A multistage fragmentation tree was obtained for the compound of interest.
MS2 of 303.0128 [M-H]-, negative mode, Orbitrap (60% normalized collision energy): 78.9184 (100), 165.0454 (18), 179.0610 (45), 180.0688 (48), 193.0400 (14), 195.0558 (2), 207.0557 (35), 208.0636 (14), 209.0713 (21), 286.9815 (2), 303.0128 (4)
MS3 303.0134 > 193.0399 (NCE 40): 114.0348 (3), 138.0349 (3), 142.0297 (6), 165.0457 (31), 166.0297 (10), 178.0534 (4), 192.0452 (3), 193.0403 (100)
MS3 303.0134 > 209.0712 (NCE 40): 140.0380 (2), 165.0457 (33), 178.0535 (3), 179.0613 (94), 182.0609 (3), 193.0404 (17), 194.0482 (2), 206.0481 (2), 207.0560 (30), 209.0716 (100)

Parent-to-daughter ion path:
C14H12BrN2O- -(CH3Br)-> C13H9N2O-
1. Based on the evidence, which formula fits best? C14H13BrN2O
2. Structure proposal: CC(C)(C)c1cc(C=C(C#N)C#N)cc(Br)c1O
